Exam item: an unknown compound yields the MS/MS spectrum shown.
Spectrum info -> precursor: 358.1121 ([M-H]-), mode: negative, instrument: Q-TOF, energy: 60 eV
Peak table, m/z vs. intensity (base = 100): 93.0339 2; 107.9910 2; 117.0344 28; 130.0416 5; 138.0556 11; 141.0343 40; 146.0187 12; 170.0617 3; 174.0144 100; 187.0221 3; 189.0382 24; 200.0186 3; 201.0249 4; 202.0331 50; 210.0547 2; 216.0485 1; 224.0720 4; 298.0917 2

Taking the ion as [M-H]-, the neutral mass is 358.1121 + 1.0073 = 359.1194 Da.
Accurate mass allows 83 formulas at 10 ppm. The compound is C19H21NO4S (+0.7 ppm, 10 rings plus double bonds).
My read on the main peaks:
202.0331 C11H8NOS-, loss of C8H12O3
200.0186 C11H6NOS-, loss of C8H14O3
189.0382 C11H9OS-, loss of C8H11NO3
174.0144 C10H6OS-, loss of C9H14NO3
146.0187 C9H6S-, loss of C10H14NO4
138.0556 C7H8NO2-, loss of C12H12O2S
What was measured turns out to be COc1ccc(-c2ccc(CNC(=O)C3CCC(C(=O)O)C3)s2)cc1, i.e. C19H21NO4S.
